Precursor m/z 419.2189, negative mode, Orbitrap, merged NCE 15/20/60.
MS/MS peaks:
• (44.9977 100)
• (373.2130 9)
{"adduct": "[M+HCOO]-", "candidate_formulas": "C21H30N2O4 (+0.4 ppm), C16H33F3N2O2S (-2.1 ppm), C16H31ClN6O2 (+2.7 ppm); 23 CHNOPSFCl formulas within 5 ppm", "formula": "C21H30N2O4", "fragments": "373.2130 C21H29N2O4-", "smiles": "COc1ccc(C(=O)N2CCCC2C(=O)NCC2CCOC2C(C)C)cc1"}
